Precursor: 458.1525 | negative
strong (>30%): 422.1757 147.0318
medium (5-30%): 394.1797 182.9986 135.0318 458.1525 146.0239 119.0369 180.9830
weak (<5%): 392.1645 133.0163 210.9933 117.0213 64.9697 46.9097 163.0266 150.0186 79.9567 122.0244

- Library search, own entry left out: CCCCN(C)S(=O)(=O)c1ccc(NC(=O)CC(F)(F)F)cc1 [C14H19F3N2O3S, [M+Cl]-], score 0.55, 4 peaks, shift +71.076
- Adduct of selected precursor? [M+Cl]-
- Anyone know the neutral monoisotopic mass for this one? 423.1828
- Empirical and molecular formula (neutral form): C20H29N3O5S
- Which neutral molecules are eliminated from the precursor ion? ClH (hydrogen chloride) to 422.1757
- Annotation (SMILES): CCCN(CCC)C(=O)C1CCN(S(=O)(=O)c2ccc3c(c2)NC(=O)CO3)CC1
- Instrument: Orbitrap ID-X
- Which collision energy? stepped or merged NCE 15/20/60
